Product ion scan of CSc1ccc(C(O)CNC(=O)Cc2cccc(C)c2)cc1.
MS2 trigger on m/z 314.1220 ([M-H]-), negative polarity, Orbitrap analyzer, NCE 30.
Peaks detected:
# LARGE
190.0863 [C11H12NO2-] / 180.0479 [C9H10NOS-] / 105.0703 [C8H9-] / 41.9980 [CNO-]
# MEDIUM
208.0427 [C10H10NO2S-] / 201.0328 / 172.0759 [C11H10NO-] / 165.0245 [C8H7NOS-] / 137.0058 [C7H5OS-] / 123.0266 [C7H7S-] / 84.0085 [C3H2NO2-]
